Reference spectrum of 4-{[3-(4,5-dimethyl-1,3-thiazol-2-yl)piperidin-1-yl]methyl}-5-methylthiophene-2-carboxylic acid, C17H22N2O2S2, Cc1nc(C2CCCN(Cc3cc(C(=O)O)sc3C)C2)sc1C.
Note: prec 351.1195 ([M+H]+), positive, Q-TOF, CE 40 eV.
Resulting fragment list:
155.017 100 (C7H7O2S+), 168.085 6 (C9H14NS+), 197.111 5 (C10H17N2S+), 140.054 5 (C7H10NS+), 127.022 4 (C6H7OS+), 137.006 2 (C7H5OS+)
Collision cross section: 179.8
